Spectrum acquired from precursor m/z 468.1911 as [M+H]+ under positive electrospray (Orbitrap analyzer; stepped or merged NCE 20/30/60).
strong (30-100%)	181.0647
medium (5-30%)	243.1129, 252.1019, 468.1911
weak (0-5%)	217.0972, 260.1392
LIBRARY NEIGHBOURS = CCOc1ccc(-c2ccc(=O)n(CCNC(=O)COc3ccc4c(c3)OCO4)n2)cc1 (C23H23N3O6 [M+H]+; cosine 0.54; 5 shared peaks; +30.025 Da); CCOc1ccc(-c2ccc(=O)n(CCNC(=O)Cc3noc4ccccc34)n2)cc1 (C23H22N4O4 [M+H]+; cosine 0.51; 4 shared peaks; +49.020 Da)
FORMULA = C28H25N3O4
FRAGMENTS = 252.1019 C16H14NO2+; 243.1129 C14H15N2O2+; 181.0647 C13H9O+
GROUPS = amide, benzene ring
SMILES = CCOc1ccc(-c2ccc(=O)n(CCNC(=O)C3c4ccccc4Oc4ccccc43)n2)cc1
